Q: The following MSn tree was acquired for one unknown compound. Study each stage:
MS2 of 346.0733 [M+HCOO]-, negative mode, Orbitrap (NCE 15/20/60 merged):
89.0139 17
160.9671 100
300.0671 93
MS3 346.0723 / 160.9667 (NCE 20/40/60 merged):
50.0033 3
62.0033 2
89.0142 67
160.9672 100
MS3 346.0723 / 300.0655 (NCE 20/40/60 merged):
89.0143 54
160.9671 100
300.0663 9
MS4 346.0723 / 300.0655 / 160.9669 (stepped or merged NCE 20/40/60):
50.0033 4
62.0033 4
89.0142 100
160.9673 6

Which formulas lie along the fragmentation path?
C14H18Cl2N3O3-, minus C9H15NO3 gives C5H3Cl2N2-
C14H18Cl2N3O3-, minus CH2O2 gives C13H16Cl2N3O-, minus C8H13NO gives C5H3Cl2N2-
{"formula": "C13H17Cl2N3O", "smiles": "O=C(Nc1cc(Cl)nc(Cl)c1)NC1CCCCCC1", "name": "N-cycloheptyl-N'-(2,6-dichloro-4-pyridinyl)urea"}
